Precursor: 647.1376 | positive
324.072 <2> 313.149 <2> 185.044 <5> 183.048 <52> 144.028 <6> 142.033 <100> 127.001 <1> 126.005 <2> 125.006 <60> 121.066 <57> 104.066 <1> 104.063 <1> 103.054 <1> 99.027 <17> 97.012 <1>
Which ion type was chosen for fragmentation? [2M+H]+. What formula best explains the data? C15H17NO3S2. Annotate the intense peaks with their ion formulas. 183.048 C9H11O2S+; 142.033 C6H8NOS+; 125.006 C6H5OS+; 99.027 C5H7S+. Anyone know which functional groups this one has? amide, sulfone, benzene ring, thiophene. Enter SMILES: Cc1ccc(C(=O)NC(C)c2ccc(S(C)(=O)=O)cc2)s1. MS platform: Bruker timsTOF Pro 2. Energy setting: 60 eV. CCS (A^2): 230.5.
